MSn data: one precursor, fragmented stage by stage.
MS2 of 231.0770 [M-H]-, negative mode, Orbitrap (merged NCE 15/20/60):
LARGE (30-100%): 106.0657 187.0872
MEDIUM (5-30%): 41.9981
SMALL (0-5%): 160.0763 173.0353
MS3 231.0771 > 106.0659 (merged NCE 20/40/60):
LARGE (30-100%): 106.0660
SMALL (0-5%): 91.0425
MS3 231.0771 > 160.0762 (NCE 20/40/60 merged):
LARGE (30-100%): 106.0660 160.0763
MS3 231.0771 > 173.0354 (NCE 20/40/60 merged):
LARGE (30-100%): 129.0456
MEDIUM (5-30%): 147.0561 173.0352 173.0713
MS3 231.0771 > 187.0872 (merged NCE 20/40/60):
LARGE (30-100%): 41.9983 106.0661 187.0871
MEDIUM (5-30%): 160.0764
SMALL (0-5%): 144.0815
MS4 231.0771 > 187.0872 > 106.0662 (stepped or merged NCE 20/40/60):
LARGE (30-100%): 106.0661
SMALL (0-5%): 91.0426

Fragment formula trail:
C12H11N2O3- -(C5H3NO3)-> C7H8N-
C12H11N2O3- -(C2HNO2)-> C10H10NO-
C12H11N2O3- -(C3H6O)-> C9H5N2O2-
C12H11N2O3- -(CO2)-> C11H11N2O- -(C4H3NO)-> C7H8N-
Which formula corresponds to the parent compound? C12H12N2O3
Please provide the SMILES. N1=C(C(=O)O)CCC(=O)N1c1cccc(C)c1
